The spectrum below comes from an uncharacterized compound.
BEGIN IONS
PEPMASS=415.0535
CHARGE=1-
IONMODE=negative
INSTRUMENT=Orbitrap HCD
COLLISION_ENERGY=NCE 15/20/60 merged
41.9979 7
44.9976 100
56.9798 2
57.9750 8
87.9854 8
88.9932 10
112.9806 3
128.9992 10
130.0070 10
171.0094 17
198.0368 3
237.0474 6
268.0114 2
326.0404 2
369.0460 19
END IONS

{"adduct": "[M+HCOO]-", "neutral_mass": "370.0558", "precursor_ion": "C18H15N4O4S2-", "diagnostic_ions": "41.9979 = cyanate", "formula": "C17H14N4O2S2", "groups": "amide, aniline nitrogen, thioether, benzene ring", "smiles": "NC(=O)CSc1nnc(CN2c3ccccc3Sc3ccccc32)o1"}
